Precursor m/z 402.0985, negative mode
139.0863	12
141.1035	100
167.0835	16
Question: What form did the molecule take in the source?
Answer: [M+HCOO]-
Question: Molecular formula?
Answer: C16H21Cl2N3O2
Question: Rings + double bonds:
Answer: 7
Question: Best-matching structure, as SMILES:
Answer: CNC(=O)C1CCCC1NC(=O)NC(C)c1ccc(Cl)cc1Cl
Question: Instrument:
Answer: Bruker timsTOF Pro 2
Question: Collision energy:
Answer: 40 eV
Question: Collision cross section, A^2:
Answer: 192.1
